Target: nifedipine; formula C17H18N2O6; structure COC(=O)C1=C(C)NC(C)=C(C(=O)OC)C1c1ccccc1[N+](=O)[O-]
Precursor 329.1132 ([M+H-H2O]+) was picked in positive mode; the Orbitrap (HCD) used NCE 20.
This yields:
- Intense [30-100%]: 268.0966, 270.0998, 284.0917, 329.1132
- Moderate [5-30%]: 253.0971, 254.1048
- Faint [0-5%]: 238.0734
